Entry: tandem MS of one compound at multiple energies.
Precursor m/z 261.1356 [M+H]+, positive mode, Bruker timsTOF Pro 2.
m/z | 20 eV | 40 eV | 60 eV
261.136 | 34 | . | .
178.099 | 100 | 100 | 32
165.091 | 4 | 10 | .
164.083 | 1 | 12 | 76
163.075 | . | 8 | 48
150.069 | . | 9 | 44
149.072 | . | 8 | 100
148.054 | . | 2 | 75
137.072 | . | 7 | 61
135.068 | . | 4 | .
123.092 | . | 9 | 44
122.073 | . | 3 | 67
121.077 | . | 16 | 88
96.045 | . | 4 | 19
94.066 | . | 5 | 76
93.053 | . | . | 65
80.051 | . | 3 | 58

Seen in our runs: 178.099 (C9H12N3O+) tops the low-energy scan, 149.072 (C8H9N2O+) tops the high-energy scan.
For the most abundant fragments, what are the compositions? 178.099 C9H12N3O+; 164.083 C8H10N3O+; 150.069 C7H8N3O+; 149.072 C8H9N2O+; 137.072 C7H9N2O+; 123.092 C7H11N2+; 122.073 C6H8N3+; 121.077 C7H9N2+. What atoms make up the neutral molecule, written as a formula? C13H16N4O2. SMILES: Cn1nc2c(cc1=O)CN(Cc1cc(C)no1)CC2.
